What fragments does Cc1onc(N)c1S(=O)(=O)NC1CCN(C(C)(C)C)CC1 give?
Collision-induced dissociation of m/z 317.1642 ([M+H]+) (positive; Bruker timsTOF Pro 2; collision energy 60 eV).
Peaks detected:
major, 30-100%: 84.0813. moderate, 5-30%: 82.0659,161.0022. minor, 0-5%: 178.0288.
Ion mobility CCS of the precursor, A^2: 170.6
